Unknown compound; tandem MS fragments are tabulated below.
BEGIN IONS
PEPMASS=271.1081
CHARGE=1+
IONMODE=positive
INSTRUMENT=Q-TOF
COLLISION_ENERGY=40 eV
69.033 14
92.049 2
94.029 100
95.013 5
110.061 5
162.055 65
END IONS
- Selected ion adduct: [M+H]+
- Ion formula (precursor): C15H15N2O3+
- Which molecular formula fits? C15H14N2O3
- What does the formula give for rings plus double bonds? 10
- Deduced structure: c1(Cn2ccc(C)cc2=O)nc(-c2ccco2)oc1C
